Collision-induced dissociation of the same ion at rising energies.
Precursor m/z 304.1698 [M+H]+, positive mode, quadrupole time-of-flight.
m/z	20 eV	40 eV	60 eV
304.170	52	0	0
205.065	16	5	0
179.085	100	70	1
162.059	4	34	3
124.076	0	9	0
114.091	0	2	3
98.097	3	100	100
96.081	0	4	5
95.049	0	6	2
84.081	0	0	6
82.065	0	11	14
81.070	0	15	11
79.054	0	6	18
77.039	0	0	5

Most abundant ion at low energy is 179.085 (C6H15N2O2S+); at high energy it is 98.097 (C6H12N+).
fragments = 205.065 C7H13N2O3S+, 179.085 C6H15N2O2S+, 162.059 C6H12NO2S+, 98.097 C6H12N+, 82.065 C5H8N+, 81.070 C6H9+, 79.054 C6H7+
formula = C13H25N3O3S
smiles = CC1CCC(NC(=O)N2CCC(CS(N)(=O)=O)CC2)C1
name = N-(3-methylcyclopentyl)-4-(sulfamoylmethyl)piperidine-1-carboxamide
